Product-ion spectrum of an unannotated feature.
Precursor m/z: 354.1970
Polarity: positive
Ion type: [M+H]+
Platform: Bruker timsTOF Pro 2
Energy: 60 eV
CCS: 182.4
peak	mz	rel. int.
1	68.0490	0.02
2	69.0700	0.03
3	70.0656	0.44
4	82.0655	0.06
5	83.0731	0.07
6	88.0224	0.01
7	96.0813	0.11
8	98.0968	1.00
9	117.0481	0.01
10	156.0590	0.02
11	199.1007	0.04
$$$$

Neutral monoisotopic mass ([M+H]+): 354.1970 - 1.0073 = 353.1897 Da
Mass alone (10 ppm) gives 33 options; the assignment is C16H27N5O2S, error +3.3 ppm, RDBE 6.
Major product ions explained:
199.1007 C8H15N4S+, loss of C8H13NO2
98.0968 C6H12N+, loss of C10H16N4O2S
96.0813 C6H10N+, loss of C10H18N4O2S
83.0731 C5H9N+, loss of C11H19N4O2S
82.0655 C5H8N+, loss of C11H20N4O2S
70.0656 C4H8N+, loss of C12H20N4O2S
Structural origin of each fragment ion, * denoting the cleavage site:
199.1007 *N1CCN(c2nc(CC)ns2)CC1
98.0968 *C1CCN(C)CC1
96.0813 *C1CCN(C)CC1
83.0731 *C1CCN(*)CC1
Verdict: c1(N2CCN(C(=O)COC3CCN(C)CC3)CC2)nc(CC)ns1 (formula C16H27N5O2S).
